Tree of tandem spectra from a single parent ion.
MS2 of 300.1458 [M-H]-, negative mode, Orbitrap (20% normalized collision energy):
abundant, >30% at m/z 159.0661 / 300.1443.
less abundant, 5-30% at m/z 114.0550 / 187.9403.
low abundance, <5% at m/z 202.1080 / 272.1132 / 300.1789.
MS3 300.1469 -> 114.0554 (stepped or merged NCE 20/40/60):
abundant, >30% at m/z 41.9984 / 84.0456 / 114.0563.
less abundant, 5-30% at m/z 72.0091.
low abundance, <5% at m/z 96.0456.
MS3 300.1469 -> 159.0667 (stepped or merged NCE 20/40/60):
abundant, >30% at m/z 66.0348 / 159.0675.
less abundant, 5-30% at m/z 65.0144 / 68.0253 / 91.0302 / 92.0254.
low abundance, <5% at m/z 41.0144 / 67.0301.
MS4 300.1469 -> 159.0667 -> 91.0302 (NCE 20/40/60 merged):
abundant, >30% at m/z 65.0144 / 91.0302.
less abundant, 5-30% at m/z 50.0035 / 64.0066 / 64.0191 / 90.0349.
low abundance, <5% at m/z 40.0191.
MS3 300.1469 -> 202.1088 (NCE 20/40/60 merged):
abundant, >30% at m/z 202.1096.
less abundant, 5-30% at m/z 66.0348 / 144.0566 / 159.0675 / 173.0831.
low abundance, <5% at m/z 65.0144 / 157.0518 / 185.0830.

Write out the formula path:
C15H18N5O2- -(C10H10N4)-> C5H8NO2-
C15H18N5O2- -(C7H11NO2)-> C8H7N4- -(C3H4N2)-> C5H3N2-
C15H18N5O2- -(C5H6O2)-> C10H12N5-
Formula: C15H19N5O2
Smiles: c1(NCCNC(=O)C2CCCO2)cc(-n2cccc2)ncn1
